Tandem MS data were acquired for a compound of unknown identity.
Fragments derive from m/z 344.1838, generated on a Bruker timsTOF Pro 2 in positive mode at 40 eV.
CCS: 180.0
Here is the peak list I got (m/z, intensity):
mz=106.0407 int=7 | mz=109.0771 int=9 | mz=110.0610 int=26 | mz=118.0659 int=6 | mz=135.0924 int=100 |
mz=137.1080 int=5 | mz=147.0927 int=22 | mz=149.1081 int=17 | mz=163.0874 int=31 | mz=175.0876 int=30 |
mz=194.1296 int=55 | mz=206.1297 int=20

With [M+H]+ as the ion type, we get M = 344.1838 - 1.0073 = 343.1765.
Filtering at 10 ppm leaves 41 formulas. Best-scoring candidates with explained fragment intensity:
C13H22FN7O3 -0.9 ppm, 100%
C14H26N5O3P -2.3 ppm, 100%
C16H21N7O2 +2.5 ppm, 100%
Rather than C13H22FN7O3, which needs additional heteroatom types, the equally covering C16H21N7O2 is selected (+2.5 ppm, RDBE 10).
Reading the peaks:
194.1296 C10H16N3O+, loss of C6H6N4O
175.0876 C10H11N2O+, loss of C6H11N5O
163.0874 C9H11N2O+, loss of C7H11N5O
135.0924 C8H11N2+, loss of C8H11N5O2
110.0610 C6H8NO+, loss of C10H14N6O
Proposed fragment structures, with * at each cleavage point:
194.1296 *C1CC(=O)N(C)C1c1cnn(C)c1C
110.0610 *CC1CC(=O)N(C)C1*
We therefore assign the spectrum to Cc1c(C2C(CNc3cncc(C(N)=O)n3)CC(=O)N2C)cnn1C, a compound of formula C16H21N7O2.
